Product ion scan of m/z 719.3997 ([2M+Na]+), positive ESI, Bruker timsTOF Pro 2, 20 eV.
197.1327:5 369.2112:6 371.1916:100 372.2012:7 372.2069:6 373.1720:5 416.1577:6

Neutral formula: C19H28N2O4. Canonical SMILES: COc1cccc(C2CCCN2C(=O)CNC2(CO)CCOCC2)c1.
